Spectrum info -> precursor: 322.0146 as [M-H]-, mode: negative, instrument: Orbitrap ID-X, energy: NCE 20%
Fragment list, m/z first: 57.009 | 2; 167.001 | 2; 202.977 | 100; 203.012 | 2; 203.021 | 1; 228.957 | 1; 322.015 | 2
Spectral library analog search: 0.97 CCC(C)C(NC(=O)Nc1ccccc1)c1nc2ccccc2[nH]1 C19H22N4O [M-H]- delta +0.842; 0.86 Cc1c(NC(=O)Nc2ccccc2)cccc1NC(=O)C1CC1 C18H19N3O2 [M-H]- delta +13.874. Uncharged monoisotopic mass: 323.0228. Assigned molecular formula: C14H11Cl2N3O2. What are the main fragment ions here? 202.977 C7H5Cl2N2O-. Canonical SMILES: O=C(NNC(=O)c1ccc(Cl)cc1Cl)Nc1ccccc1.
